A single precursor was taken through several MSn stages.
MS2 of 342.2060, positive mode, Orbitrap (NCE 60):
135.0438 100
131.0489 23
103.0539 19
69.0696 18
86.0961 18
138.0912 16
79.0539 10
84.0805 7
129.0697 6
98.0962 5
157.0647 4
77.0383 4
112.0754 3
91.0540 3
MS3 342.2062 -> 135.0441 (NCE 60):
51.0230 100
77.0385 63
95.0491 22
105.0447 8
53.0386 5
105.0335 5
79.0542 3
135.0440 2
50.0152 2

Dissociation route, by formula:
C21H28NO3+ -(C13H21NO)-> C8H7O2+
adduct: [M+H]+
formula: C21H27NO3
np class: Alkaloids / Lysine alkaloids / Piperidine alkaloids
smiles: O=C(C=CCCCCC=Cc1ccc2c(c1)OCO2)N1CCCCC1
name: Pipernonaline
